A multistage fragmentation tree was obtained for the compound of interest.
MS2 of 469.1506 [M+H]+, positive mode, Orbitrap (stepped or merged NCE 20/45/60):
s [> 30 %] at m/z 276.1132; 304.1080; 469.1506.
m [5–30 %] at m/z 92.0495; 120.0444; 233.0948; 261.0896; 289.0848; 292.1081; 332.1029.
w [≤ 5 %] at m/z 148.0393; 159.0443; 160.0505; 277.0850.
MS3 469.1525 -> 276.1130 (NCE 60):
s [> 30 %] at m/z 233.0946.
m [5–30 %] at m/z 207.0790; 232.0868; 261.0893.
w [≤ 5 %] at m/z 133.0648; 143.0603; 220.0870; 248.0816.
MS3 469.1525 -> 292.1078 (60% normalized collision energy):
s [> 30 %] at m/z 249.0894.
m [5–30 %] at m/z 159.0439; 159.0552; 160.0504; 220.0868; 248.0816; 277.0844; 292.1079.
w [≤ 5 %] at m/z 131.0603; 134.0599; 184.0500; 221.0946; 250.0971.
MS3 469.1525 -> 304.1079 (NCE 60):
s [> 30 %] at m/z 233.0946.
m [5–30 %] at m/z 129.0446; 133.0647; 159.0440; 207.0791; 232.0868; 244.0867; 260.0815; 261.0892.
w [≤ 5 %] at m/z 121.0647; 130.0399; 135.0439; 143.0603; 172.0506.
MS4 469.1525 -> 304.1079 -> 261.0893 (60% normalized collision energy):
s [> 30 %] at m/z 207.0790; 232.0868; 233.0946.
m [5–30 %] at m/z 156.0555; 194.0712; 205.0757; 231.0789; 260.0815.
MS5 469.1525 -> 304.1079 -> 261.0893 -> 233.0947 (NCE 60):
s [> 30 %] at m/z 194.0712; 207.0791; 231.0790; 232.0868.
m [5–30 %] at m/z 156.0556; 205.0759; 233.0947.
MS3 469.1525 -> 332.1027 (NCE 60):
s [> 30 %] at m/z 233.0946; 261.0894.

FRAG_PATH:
C26H21N4O5+ -(C9H7NO4)-> C17H14N3O+
C26H21N4O5+ -(C9H7NO3)-> C17H14N3O2+
C26H21N4O5+ -(C8H7NO3)-> C18H14N3O2+ -(C2H3O)-> C16H11N3O+ -(CO)-> C15H11N3+
C26H21N4O5+ -(C7H7NO2)-> C19H14N3O3+
{"formula": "C26H20N4O5", "smiles": "COc1ccc(-c2cc(=O)n3c4ccccc4n(CC(=O)Nc4ccc5c(c4)OCO5)c3n2)cc1"}
